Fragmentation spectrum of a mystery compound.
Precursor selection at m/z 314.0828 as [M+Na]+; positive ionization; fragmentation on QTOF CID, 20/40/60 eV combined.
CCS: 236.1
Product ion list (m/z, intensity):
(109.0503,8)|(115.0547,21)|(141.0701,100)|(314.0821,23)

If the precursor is [M+Na]+, then M = 314.0828 - 22.9892 = 291.0936 Da.
How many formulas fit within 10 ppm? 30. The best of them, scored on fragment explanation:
C8H17N7OS2 -0.1 ppm, 100%
C15H17NO3S +2.3 ppm, 100%
C16H10FN5 +5.3 ppm, 100%
C15H17NO3S and C16H10FN5 explain the fragments about equally well. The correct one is C15H17NO3S (+2.3 ppm, RDBE 8).
Identify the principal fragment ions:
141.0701 C11H9+, loss of C4H8NNaO3S
109.0503 C4H8NNaO+, loss of C11H9O2S
Solution: N-methyl-2-[(naphthalen-1-yl)methanesulfonyl]propanamide (C15H17NO3S), SMILES CNC(=O)C(C)S(=O)(=O)Cc1cccc2ccccc12.
Mirror-image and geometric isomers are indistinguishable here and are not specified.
